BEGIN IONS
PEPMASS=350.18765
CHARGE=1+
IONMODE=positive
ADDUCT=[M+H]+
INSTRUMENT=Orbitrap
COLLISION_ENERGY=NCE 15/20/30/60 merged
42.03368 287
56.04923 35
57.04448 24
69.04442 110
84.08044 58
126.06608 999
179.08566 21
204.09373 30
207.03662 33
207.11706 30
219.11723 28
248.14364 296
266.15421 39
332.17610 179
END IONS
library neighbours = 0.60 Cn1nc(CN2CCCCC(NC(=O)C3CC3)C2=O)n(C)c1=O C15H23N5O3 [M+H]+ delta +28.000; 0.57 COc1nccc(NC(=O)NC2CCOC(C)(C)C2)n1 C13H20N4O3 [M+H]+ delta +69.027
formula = C21H23N3O2
rdbe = 12
groups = alcohol; tertiary amine; benzene ring; piperidine
smiles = Cc1noc(CN2CCC(O)(c3ccc(-c4ccccc4)cc3)CC2)n1
